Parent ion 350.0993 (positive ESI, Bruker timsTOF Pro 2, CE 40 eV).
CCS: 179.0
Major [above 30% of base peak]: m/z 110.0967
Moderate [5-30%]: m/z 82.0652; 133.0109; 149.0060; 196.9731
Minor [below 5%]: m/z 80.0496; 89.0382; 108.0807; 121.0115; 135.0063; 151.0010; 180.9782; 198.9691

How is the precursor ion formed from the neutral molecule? [M+NH4]+. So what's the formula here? C16H16N2O2S2. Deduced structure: N#CC1(N(C2CC2)S(=O)(=O)c2csc3ccccc23)CCC1.
